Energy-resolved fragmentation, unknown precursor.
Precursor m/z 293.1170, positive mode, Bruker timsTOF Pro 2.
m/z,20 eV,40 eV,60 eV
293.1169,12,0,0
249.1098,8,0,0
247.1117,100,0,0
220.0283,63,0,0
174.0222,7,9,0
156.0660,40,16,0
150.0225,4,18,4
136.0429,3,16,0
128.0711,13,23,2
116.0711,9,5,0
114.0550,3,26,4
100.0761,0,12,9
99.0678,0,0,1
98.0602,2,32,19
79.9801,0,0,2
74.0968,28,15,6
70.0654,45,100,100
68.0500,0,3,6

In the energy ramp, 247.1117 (C10H19N2O3S+) starts as the base peak and 70.0654 (C4H8N+) ends as it.
Question: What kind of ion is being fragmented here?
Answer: [M+H]+
Question: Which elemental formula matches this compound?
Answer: C11H20N2O5S
Question: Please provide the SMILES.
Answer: C(C(=O)N1CCCC1C(=O)O)S(=O)(=O)N(CC)CC
